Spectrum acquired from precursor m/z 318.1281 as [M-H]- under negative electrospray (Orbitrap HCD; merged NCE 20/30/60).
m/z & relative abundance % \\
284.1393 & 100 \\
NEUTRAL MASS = 319.1354
FORMULA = C16H21N3O2S
SMILES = c1cc(NC(=S)NC(=O)C2CC2)ccc1NC(=O)CC(C)C
